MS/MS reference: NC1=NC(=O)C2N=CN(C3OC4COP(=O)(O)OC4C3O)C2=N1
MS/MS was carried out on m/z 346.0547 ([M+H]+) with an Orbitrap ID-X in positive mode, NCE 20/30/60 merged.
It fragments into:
30-100%: 152.0565
5-30%: 135.0299 153.0405 346.0545
0-5%: 110.0346 128.0452
